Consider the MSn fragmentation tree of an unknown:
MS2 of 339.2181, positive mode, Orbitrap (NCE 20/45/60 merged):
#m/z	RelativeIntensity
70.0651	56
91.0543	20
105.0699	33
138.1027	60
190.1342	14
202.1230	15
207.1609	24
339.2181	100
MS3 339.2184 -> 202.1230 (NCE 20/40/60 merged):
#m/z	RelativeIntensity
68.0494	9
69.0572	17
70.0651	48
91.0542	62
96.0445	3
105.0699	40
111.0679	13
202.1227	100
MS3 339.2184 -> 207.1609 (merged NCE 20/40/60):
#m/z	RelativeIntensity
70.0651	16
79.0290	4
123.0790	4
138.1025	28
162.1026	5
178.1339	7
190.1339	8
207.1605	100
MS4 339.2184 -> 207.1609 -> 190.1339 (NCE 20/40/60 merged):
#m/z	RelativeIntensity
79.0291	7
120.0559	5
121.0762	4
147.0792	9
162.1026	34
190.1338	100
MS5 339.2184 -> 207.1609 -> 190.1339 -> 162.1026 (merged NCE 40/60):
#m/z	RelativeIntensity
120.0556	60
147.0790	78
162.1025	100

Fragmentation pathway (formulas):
C20H27N4O+ -(C7H11N3)-> C13H16NO+
C20H27N4O+ -(C9H8O)-> C11H19N4+ -(H3N)-> C11H16N3+ -(C2H4)-> C9H12N3+
1. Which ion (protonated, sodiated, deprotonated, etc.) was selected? [M+H]+
2. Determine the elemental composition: C20H26N4O
3. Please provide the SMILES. O=C(CCc1ccccc1)N1CCC(Nc2ccnc(C(C)C)n2)C1
